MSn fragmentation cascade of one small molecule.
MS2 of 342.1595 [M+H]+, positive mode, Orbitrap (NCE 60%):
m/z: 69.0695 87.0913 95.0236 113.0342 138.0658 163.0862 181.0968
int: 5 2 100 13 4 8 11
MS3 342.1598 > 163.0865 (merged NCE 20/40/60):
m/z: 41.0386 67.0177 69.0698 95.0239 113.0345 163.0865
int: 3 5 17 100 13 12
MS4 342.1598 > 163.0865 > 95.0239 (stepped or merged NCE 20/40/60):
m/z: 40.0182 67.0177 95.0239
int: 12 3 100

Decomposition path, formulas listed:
C14H24N5O3S+ -(C5H13N3O2S)-> C9H11N2O+ -(C5H8)-> C4H3N2O+
1. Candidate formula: C14H23N5O3S
2. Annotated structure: CNS(=O)(=O)N1CCN(C(=O)c2ccn(C3CCCC3)n2)CC1
